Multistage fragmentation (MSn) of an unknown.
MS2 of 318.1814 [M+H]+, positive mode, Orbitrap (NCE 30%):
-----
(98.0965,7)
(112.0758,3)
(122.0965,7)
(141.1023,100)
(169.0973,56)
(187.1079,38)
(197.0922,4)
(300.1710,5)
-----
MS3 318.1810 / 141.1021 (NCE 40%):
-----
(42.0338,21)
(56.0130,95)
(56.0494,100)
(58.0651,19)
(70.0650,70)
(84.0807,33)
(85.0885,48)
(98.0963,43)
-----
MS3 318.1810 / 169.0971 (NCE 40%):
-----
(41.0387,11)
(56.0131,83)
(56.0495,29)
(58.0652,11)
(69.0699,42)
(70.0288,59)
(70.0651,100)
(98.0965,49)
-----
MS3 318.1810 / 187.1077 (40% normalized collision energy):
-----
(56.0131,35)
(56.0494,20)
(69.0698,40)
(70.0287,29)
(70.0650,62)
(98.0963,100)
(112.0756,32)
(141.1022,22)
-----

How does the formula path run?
C17H24N3O3+, minus C10H11NO2 gives C7H13N2O+
C17H24N3O3+, minus C9H11NO gives C8H13N2O2+
So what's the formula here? C17H23N3O3. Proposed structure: CCC1(CC)NC(=O)N(CC(=O)Nc2cc(C)cc(C)c2)C1=O.
